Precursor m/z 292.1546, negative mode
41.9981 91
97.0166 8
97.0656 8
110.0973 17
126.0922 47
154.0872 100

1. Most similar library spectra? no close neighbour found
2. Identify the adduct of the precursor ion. [M-H]-
3. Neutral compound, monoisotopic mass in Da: 293.1627
4. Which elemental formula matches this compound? C16H23NO4
5. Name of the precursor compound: Defensamide
6. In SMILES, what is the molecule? CCCCCC(=O)NC(Cc1ccc(O)cc1)C(=O)OC
7. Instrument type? Orbitrap ID-X
8. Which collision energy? NCE 60%
